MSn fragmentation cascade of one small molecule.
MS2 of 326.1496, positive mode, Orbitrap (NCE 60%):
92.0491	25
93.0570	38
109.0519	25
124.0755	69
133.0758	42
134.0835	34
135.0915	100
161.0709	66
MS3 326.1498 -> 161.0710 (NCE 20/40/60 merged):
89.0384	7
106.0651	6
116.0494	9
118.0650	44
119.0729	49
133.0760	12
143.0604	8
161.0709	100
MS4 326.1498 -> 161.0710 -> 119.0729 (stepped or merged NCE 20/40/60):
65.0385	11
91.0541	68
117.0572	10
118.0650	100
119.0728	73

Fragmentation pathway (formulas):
C18H20N3O3+ -(C9H11NO2)-> C9H9N2O+ -(CNO)-> C8H9N+
adduct: [M+H]+
formula: C18H19N3O3
smiles: COc1ccc(NC(=O)Nc2ccc3c(c2)CCN3C(C)=O)cc1
